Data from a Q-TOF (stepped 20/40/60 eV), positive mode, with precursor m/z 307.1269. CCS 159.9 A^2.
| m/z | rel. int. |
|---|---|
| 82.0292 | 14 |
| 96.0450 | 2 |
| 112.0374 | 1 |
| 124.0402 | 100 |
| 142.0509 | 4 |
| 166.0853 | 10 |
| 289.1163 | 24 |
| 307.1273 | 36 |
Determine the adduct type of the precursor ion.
[M+H]+
Assigned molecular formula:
C13H17F3N2O3
Canonical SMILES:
Cc1nc(C(=O)N2CCCCC2C(O)C(F)(F)F)c(C)o1
What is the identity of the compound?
1-[1-(2,5-dimethyl-1,3-oxazole-4-carbonyl)piperidin-2-yl]-2,2,2-trifluoroethan-1-ol
